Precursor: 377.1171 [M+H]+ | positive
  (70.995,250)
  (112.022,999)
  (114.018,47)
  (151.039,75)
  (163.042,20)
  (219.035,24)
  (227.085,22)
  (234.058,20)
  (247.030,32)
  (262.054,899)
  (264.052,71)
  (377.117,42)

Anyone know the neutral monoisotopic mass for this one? 376.1093
So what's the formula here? C18H20N2O5S
Fragmentation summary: 262.054 C13H12NO3S+; 151.039 C8H7O3+; 112.022 C5H6NS+
Molecular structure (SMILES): COc1cc(C(=O)N2CCCC2C(=O)O)ccc1OCc1csc(C)n1
Instrument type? Bruker timsTOF Pro 2
CE: stepped 20/40/60 eV
Collision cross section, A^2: 188.9
